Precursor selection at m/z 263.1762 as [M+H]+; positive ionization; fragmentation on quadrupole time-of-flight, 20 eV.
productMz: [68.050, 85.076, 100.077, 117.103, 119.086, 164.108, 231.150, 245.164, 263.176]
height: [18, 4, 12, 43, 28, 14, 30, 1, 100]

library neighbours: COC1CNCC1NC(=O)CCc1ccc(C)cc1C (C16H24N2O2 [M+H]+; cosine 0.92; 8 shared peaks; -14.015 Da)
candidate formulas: C15H22N2O2 (+3.0 ppm), C13H27O3P (-3.3 ppm), C12H26N2O2S (-9.8 ppm); 8 CHNOPSFCl formulas within 10 ppm
formula: C15H22N2O2
fragments: 231.150 C14H19N2O+; 164.108 C10H14NO+; 119.086 C9H11+; 117.103 C5H13N2O+; 100.077 C5H10NO+; 85.076 C4H9N2+; 68.050 C4H6N+
smiles: COC1CNCC1NC(=O)Cc1cc(C)ccc1C
